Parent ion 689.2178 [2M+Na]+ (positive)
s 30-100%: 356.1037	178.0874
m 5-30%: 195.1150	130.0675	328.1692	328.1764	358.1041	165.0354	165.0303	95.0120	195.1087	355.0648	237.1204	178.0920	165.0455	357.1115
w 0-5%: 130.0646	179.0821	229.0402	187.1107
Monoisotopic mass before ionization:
333.1147
Anyone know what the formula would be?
C16H19N3O3S
Can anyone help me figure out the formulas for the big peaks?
356.1037 C16H19N3NaO3S+; 95.0120 C5H3O2+
Structure, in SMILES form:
Cc1noc(C2CC(O)CN2C(=O)c2csc3c2CCCC3)n1
Name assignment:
(3R,5R)-5-(3-methyl-1,2,4-oxadiazol-5-yl)-1-(4,5,6,7-tetrahydro-1-benzothiophene-3-carbonyl)pyrrolidin-3-ol
Instrument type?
Bruker timsTOF Pro 2
CE:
60 eV
CCS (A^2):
253.2
